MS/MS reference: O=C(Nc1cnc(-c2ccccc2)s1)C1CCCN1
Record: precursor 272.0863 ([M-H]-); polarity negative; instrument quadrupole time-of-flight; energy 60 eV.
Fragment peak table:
| Ion m/z | I |
| :-: | :-: |
| 70.983 | 65 |
| 109.041 | 6 |
| 120.019 | 7 |
| 134.006 | 7 |
| 134.015 | 6 |
| 147.014 | 100 |
| 168.058 | 9 |
| 174.027 | 50 |
